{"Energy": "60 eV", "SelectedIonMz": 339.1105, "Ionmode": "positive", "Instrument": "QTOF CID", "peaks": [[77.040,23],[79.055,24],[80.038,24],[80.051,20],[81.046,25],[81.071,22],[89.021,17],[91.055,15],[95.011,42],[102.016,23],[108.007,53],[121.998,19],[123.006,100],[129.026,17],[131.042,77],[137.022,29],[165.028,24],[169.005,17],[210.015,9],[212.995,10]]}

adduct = [M+H]+
formula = C12H17F3N4O2S
smiles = Cn1nc(C(F)(F)F)cc1S(=O)(=O)N1CC(N)C2(CCC2)C1
